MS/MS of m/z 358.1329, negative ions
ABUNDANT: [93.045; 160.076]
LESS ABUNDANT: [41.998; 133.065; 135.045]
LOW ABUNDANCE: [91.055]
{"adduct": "[M+Cl]-", "neutral_mass": "323.1634", "formula": "C19H21N3O2", "precursor_ion": "C19H21ClN3O2-", "diagnostic_ions": "41.998 = cyanate", "groups": "amide; benzene ring; pyridine; piperidine", "smiles": "c1cnccc1NC(=O)C1CCCN(C(=O)c2ccc(C)cc2)C1", "instrument": "Orbitrap ID-X", "collision_energy": "NCE 60%"}
